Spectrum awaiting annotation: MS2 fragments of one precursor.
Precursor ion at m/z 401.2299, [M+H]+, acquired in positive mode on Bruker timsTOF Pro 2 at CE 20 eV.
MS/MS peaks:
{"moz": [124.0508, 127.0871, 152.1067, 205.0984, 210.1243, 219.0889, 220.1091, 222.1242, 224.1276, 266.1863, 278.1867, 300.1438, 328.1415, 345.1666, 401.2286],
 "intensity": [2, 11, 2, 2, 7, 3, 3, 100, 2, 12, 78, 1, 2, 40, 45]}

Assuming [M+H]+, subtracting the adduct gives 401.2299 - 1.0073 = 400.2226 Da for the neutral.
Filtering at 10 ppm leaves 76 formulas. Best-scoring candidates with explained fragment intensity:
C20H28N6O3 +0.8 ppm, 100%
C15H29ClN10O +3.0 ppm, 100%
C18H33N4O4P -3.3 ppm, 100%
Coverage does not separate C20H28N6O3 from C15H29ClN10O; the formula is C20H28N6O3 (+0.8 ppm, RDBE 10).
MS2 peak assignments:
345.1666 C16H21N6O3+, loss of butene (C4H8)
278.1867 C15H24N3O2+, loss of C5H5N3O
266.1863 C14H24N3O2+, loss of C6H5N3O
222.1242 C11H16N3O2+, loss of C9H13N3O
220.1091 C11H14N3O2+, loss of C9H15N3O
210.1243 C10H16N3O2+, loss of C10H13N3O
127.0871 C6H11N2O+, loss of C14H18N4O2
Interpreted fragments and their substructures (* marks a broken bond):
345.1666 *N1C(=O)CC(CNC(=O)c2ccnnc2)C1c1cnn(CCOC)c1
278.1867 *CC1CC(=O)N(C(C)(C)C)C1c1cnn(CCOC)c1
266.1863 *C1CC(=O)N(C(C)(C)C)C1c1cnn(CCOC)c1
222.1242 *CC1CC(=O)N(*)C1c1cnn(CCOC)c1
Taken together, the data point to C1(c2cnn(CCOC)c2)C(CNC(=O)c2ccnnc2)CC(=O)N1C(C)(C)C (C20H28N6O3).
